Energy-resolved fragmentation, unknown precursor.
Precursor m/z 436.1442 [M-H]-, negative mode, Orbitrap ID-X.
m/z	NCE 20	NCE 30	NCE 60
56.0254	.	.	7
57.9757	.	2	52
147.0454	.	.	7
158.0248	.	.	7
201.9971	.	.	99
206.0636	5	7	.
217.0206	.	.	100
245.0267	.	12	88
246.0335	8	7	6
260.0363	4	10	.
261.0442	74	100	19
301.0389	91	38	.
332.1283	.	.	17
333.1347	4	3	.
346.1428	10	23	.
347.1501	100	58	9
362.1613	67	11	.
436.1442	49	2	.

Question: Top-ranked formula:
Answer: C22H23N5O3S
Question: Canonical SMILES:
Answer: COc1cccc2cc(-c3nnc(SCC(=O)Nc4ccccc4C(C)C)n3N)oc12
